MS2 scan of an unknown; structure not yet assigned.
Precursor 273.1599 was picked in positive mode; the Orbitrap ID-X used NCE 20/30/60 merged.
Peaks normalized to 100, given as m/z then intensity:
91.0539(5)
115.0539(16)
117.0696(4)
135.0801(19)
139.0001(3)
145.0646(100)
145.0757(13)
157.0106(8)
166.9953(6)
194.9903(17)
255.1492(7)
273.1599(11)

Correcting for [M+H]+, the parent compound comes out at 273.1599 - 1.0073 = 272.1526 Da.
At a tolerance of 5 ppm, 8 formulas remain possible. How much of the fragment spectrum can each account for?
C7H22FN6O2P +0.1 ppm, 81%
C16H20N2O2 +0.5 ppm, 79%
C11H21ClN6 +3.7 ppm, 53%
Candidate C16H20N2O2 preferred (+0.5 ppm, RDBE 8); candidates such as C7H22FN6O2P achieve the same coverage only with more heteroatom kinds.
Main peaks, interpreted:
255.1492 C16H19N2O+, loss of water (H2O)
145.0757 C9H9N2+, loss of C7H12O2
145.0646 C10H9O+, loss of C6H12N2O
115.0539 C9H7+, loss of C7H14N2O2
91.0539 C7H7+, loss of C9H14N2O2; benzyl/tropylium
The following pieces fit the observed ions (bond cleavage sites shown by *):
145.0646 *C(=O)c1ccc2c(c1)CCC2
115.0539 *c1ccc2c(c1)CCC2
Structure: O=C(NC1CCCCNC1=O)c1ccc2c(c1)CCC2 (C16H20N2O2).
